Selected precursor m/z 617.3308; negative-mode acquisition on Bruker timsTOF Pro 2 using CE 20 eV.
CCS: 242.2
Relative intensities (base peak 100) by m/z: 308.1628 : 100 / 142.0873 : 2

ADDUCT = [2M-H]-
FORMULA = C15H23N3O4
SMILES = CC1CC(C(=O)O)CN(C(=O)NC2CC(=O)N(C3CC3)C2)C1
NAME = 1-[(1-cyclopropyl-5-oxopyrrolidin-3-yl)carbamoyl]-5-methylpiperidine-3-carboxylic acid
